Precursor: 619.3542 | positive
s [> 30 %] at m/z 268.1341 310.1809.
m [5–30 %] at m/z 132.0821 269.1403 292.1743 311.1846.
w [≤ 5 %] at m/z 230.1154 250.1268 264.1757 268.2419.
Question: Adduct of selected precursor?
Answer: [2M+H]+
Question: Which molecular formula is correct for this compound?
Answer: C17H24FNO3
Question: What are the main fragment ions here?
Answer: 310.1809 C17H25FNO3+, 268.1341 C14H19FNO3+, 132.0821 C6H11FNO+
Question: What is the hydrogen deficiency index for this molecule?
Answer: 6
Question: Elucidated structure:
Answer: Cc1ccc(C(C)C)c(OCC(=O)N2CC(F)CC2CO)c1
Question: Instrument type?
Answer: Bruker timsTOF Pro 2
Question: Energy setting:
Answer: 40 eV
Question: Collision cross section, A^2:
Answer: 241.0
